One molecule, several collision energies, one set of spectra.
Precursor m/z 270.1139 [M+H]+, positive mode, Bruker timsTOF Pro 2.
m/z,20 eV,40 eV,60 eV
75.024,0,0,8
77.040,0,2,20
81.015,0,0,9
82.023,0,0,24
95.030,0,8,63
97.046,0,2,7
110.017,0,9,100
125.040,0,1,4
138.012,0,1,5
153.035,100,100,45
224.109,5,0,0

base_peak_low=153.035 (C8H6FO2+); base_peak_high=110.017 (C6H3FO+)
Formula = C13H16FNO4
Smiles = COc1ccc(C(=O)NC(C(=O)O)C(C)C)c(F)c1
